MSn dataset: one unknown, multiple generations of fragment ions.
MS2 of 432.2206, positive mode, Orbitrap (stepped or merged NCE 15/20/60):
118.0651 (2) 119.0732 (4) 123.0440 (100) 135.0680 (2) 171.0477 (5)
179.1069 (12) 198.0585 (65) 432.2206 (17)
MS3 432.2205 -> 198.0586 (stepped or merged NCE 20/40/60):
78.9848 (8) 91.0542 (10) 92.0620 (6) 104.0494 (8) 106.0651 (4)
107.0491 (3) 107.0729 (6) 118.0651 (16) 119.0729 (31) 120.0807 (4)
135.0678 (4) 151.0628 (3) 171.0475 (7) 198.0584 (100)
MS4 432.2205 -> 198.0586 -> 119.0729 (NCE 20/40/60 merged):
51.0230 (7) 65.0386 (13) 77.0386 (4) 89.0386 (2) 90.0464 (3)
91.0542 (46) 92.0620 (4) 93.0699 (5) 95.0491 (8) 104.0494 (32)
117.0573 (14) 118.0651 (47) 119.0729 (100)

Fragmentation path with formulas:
C24H34NO4S+ -(C15H22O2)-> C9H12NO2S+ -(CH3O2S)-> C8H9N+
adduct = [M+H]+
formula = C24H33NO4S
smiles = CC(C)(C)Oc1cc(CCC(C)(C)N2Cc3ccc(S(C)(=O)=O)cc3C2)ccc1O
